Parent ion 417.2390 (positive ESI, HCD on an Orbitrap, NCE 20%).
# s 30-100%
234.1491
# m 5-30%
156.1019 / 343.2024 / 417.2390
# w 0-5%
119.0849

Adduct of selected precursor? [M+H]+. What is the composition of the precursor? C23H33N2O5+. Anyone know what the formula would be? C23H32N2O5. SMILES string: c1ccccc1CCC(NC(C)C(=O)N1C(C(=O)O)CC2CCCC21)C(=O)OCC. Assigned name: Ramipril (Altace).
